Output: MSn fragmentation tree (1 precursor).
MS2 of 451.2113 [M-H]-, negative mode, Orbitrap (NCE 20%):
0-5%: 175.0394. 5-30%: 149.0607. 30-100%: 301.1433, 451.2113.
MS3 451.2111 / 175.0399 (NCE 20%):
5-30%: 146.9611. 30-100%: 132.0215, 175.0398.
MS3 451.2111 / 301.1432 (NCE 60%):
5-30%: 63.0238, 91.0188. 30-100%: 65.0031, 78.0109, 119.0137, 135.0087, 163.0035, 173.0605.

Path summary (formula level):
C27H31O6-, minus C17H24O3 gives C10H7O3-
C27H31O6-, minus C9H10O2 gives C18H21O4-
{"formula": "C27H32O6", "class": "Flavans", "smiles": "C=C(C)C(CC=C(C)C)Cc1c(O)cc(OC)c2c1OC(c1ccc(O)cc1OC)CC2=O", "name": "(2S)-2'-methoxykurarinone", "main_family": "Fabaceae"}
